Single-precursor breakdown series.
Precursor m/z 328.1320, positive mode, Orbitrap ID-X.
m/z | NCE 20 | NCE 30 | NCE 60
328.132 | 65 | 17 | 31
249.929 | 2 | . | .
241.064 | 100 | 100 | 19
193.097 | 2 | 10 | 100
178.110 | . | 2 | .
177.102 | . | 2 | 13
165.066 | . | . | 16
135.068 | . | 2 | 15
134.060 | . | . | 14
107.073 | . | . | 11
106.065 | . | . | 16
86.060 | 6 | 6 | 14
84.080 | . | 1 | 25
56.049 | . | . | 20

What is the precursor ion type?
[M+H]+
What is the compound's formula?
C14H21N3O4S
Proposed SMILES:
CCN1CCCn2cc(S(=O)(=O)N3CCOCC3)cc2C1=O
Substance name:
2-ETHYL-8-(MORPHOLINE-4-SULFONYL)-1H,2H,3H,4H,5H-PYRROLO[1,2-A][1,4]DIAZEPIN-1-ONE
